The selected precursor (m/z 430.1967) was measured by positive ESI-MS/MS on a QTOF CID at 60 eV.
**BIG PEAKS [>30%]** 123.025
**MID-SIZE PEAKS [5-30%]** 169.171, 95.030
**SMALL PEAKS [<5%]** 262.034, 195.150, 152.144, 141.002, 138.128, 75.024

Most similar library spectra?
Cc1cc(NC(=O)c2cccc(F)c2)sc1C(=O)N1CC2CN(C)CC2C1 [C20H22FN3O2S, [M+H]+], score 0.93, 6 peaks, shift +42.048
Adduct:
[M+H]+
So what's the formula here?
C23H28FN3O2S
Present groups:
amide, tertiary amine, benzene ring, piperidine, pyrrolidine, thiophene, aryl fluoride
Translate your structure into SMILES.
c1ccc(C(=O)Nc2cc(C)c(C(=O)N3CCC(C4CCN(C)CC4)C3)s2)cc1F
